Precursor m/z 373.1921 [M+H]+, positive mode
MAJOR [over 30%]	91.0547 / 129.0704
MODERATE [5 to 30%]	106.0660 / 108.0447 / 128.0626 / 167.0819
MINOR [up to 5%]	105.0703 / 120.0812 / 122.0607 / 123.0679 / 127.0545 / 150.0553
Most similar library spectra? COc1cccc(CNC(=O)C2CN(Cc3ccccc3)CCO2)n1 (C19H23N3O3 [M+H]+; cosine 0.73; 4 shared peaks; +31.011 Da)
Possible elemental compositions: C16H26ClFN6O (+2.0 ppm), C24H24N2O2 (+2.8 ppm), C21H28ClF3 (+4.5 ppm), C19H22F2N6 (-6.9 ppm); 70 CHNOPSFCl formulas within 10 ppm
What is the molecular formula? C24H24N2O2
Compound: 3-(6-oxo-1,6-dihydropyridin-3-yl)-N-[phenyl(2-phenylcyclopropyl)methyl]propanamide
Annotation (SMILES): O=C(CCc1ccc(=O)[nH]c1)NC(c1ccccc1)C1CC1c1ccccc1
Which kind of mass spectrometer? Bruker timsTOF Pro 2
Energy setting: 40 eV
CCS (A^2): 188.8
